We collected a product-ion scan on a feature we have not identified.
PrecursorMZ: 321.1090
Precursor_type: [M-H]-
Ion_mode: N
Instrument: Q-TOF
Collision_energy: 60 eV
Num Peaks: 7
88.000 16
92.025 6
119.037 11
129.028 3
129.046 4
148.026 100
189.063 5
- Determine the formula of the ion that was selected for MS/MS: C14H12F3N6-
- What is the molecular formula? C14H13F3N6
- Sum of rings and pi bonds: 10
- What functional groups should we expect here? aniline nitrogen; nitrile; imidazole; trifluoromethyl
- Compound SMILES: N#Cc1cnc(NCC2CCc3nc(C(F)(F)F)cn3C2)cn1
